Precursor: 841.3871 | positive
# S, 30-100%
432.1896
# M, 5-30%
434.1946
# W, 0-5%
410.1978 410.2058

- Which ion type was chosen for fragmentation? [2M+Na]+
- What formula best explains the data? C23H27N3O4
- Fragment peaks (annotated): 432.1896 C23H27N3NaO4+
- Double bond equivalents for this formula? 12
- MS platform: Bruker timsTOF Pro 2
- Energy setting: 20 eV
- CCS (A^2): 292.8
